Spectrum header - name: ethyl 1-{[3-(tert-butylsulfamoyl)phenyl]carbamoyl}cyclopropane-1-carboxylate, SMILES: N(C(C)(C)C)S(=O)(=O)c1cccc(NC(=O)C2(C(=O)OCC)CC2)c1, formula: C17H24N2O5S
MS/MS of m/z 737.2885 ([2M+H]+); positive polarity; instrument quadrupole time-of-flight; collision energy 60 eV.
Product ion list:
# minor (up to 5%)
250.017 [C11H8NO4S+],152.071,95.013 [C5H3O2+]
# moderate (5 to 30%)
232.097 [C13H14NO3+],113.023 [C5H5O3+]
# major (over 30%)
141.055 [C7H9O3+]
